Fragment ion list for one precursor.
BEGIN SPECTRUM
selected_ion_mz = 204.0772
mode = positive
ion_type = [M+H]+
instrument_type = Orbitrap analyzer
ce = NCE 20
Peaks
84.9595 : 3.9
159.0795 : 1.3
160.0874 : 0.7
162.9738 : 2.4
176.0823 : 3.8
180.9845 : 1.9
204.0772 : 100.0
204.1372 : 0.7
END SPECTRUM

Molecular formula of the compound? C10H9N3O2. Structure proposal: O=C(O)Cc1ccc(-n2cnnc2)cc1.
